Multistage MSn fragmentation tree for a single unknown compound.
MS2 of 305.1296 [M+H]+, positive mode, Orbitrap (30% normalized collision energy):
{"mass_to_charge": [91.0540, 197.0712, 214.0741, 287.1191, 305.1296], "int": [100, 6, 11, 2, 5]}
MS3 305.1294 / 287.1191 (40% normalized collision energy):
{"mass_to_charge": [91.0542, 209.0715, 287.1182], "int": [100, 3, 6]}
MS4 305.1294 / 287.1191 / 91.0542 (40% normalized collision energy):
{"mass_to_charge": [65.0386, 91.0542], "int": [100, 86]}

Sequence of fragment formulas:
C19H17N2O2+, minus H2O gives C19H15N2O+, minus C12H8N2O gives C7H7+
- Formula: C19H16N2O2
- Predicted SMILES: OCc1ccc(-c2nn(Cc3ccccc3)c3ccccc23)o1
- Give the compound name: yc-1
